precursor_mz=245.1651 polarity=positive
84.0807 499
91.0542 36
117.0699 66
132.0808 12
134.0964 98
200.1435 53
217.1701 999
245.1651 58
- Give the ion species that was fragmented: [M+H]+
- Identify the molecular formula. C15H20N2O
- Proposed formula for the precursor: C15H21N2O+
- List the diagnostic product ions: 91.0542 = benzyl/tropylium, 84.0807 = tetrahydropyridinium (piperidine type)
- Biosynthetic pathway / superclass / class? Alkaloids > Lysine alkaloids > Quinolizidine alkaloids
- What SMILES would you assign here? O=C1NC(Cc2ccccc2)CN2CCCCC12
- Known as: Verruculotoxin
- Which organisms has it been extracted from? Talaromyces verruculosus
- Which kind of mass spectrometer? Orbitrap ID-X
- Energy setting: 30% (normalized)
